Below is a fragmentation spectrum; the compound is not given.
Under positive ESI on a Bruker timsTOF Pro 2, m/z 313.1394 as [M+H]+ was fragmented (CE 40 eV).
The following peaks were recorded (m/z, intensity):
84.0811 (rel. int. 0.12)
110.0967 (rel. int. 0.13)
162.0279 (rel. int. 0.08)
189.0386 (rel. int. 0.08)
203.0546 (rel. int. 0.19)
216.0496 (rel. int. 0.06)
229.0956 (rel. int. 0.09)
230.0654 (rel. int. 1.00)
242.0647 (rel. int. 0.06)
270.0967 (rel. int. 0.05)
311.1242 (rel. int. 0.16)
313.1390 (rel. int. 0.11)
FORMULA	C13H15F3N6
SMILES	C1CC2CN(c3cc(C(F)(F)F)nc4ncnn34)CCN2C1
NAME	7-{octahydropyrrolo[1,2-a]pyrazin-2-yl}-5-(trifluoromethyl)-[1,2,4]triazolo[1,5-a]pyrimidine
